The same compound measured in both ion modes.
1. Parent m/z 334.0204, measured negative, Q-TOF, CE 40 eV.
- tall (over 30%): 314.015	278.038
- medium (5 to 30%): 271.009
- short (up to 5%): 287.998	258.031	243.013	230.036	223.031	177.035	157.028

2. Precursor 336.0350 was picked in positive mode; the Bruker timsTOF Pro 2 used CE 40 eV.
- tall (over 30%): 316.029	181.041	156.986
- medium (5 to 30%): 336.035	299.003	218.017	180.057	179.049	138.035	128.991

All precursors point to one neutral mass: 335.0277 from 334.0204 as [M-H]-; 335.0277 from 336.0350 as [M+H]+.
State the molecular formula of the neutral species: C15H8ClF2N3O2. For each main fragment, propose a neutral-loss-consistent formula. from the [M-H]- precursor, 314.015 C15H6ClFN3O2-; 278.038 C15H5FN3O2-; 258.031 C15H4N3O2-. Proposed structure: O=C(Nc1cc2c(=O)[nH]cnc2cc1F)c1ccc(F)c(Cl)c1.
